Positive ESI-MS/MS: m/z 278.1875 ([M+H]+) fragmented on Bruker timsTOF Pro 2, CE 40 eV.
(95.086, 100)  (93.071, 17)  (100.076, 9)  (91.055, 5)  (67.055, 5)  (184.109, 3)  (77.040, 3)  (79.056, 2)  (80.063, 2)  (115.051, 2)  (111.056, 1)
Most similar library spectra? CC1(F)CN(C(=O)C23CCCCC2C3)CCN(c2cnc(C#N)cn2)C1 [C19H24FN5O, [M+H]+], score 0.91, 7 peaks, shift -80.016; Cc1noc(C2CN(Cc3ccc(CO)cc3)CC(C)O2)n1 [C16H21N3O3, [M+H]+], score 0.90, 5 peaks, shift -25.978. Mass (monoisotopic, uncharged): 277.1790. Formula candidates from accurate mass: C13H28NO3P (-1.6 ppm), C14H28ClNO2 (-2.3 ppm), C15H23N3O2 (+4.3 ppm); 9 CHNOPSFCl formulas within 10 ppm. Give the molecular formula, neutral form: C15H23N3O2. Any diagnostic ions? 100.076 = methylene-morpholinium. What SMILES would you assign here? Cc1noc(C2CN(CC3=CCCCC3)CC(C)O2)n1.
